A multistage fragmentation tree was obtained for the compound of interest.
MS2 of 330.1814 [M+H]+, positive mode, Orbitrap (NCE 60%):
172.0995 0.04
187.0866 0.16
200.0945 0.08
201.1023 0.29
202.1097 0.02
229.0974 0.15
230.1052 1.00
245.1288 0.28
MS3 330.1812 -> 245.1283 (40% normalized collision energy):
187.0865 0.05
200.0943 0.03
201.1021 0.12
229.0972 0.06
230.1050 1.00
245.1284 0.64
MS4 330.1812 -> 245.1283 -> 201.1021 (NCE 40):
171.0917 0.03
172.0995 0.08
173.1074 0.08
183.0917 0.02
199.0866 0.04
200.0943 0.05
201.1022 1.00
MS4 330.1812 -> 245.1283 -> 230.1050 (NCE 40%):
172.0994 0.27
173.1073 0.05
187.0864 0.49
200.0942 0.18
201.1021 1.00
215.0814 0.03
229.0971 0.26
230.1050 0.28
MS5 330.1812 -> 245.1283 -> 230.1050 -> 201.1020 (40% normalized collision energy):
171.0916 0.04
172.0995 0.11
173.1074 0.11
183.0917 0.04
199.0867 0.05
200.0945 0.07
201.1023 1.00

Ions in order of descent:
C18H24N3O3+ -(C4H7NO)-> C14H17N2O2+ -(C2H4O)-> C12H13N2O+
C18H24N3O3+ -(C4H7NO)-> C14H17N2O2+ -(CH3)-> C13H14N2O2+ -(CHO)-> C12H13N2O+
{"formula": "C18H23N3O3", "smiles": "COc1cc(OC)c2nc(C)c3c(c2c1)CN(C(=O)NC(C)C)C3"}
